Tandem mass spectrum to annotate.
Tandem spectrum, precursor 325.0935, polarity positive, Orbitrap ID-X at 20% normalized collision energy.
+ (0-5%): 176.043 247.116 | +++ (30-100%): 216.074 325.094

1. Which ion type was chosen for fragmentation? [M+H]+
2. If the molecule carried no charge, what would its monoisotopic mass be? 324.0868
3. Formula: C11H15F3N4O2S
4. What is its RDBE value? 5
5. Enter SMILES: CN(C1CCN(c2nccc(C(F)(F)F)n2)C1)S(C)(=O)=O
6. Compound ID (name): N-methyl-N-{1-[4-(trifluoromethyl)pyrimidin-2-yl]pyrrolidin-3-yl}methanesulfonamide
